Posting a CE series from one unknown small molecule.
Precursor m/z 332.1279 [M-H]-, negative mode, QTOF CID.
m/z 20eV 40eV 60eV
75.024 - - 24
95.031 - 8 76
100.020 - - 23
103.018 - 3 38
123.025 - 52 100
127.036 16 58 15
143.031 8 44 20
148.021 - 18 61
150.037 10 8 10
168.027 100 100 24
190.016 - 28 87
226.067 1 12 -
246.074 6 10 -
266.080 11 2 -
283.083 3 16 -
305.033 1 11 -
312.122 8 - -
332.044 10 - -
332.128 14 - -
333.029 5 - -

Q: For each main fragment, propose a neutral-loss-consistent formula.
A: 283.083 C14H12F3NO2-; 266.080 C14H11F3NO-; 246.074 C14H10F2NO-; 168.027 C8H4F2NO-; 143.031 C7H5F2O-; 127.036 C7H5F2-; 95.031 C6H4F-; 75.024 C6H3-
Q: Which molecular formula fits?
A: C16H19F4NO2
Q: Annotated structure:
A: CCOc1ccccc1C(F)(F)C(=O)NCC1CCC(F)(F)C1
Q: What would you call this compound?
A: N-[(3,3-difluorocyclopentyl)methyl]-2-(2-ethoxyphenyl)-2,2-difluoroacetamide
